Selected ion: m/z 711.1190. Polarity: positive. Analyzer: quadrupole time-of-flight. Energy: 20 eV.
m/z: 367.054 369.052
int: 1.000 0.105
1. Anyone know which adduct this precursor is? [2M+Na]+
2. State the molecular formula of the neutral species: C14H12ClF3N4O
